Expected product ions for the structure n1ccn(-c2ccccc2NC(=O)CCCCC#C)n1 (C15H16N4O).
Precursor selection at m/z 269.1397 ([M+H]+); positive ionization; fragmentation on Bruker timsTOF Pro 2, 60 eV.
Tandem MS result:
strong, > 30 %: 77.039 [C6H5+] / 79.054 [C6H7+] / 89.039 [C7H5+] / 92.049 [C6H6N+] / 104.050 [C7H6N+] / 106.065 [C7H8N+] / 116.050 [C8H6N+] / 117.057 [C8H7N+] / 131.060 / 132.067. medium, 5–30 %: 65.039 [C5H5+] / 70.040 [C2H4N3+] / 80.050 [C5H6N+] / 107.060 / 133.075 / 161.082 [C8H9N4+].
